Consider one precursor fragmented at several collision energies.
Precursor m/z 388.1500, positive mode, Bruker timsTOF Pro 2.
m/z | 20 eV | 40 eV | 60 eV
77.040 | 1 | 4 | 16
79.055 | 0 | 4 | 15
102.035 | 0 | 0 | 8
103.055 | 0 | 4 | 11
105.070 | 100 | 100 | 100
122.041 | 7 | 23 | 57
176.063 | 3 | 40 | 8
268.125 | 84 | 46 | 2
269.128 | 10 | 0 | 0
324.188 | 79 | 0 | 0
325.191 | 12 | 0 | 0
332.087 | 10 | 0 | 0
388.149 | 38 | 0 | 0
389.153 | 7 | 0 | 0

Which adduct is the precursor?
[M+H]+
Fragmentation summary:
332.087 C16H15FN3O2S+; 176.063 C9H7FN3+; 105.070 C8H9+
Write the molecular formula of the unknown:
C20H22FN3O2S
What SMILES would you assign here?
Cc1ccccc1CS(=O)(=O)c1nnc(-c2ccccc2F)n1CC(C)C
